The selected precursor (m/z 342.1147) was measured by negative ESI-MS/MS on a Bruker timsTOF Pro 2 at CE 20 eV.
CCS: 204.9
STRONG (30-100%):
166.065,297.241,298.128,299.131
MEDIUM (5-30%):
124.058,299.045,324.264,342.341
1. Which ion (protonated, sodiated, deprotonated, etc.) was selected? [M-H]-
2. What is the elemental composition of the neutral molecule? C19H18FNO4
3. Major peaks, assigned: 298.128 C18H17FNO2-; 124.058 C7H7FN-
4. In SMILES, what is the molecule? O=C(O)Cc1ccc(NC(=O)CC2OCCc3ccccc32)cc1F
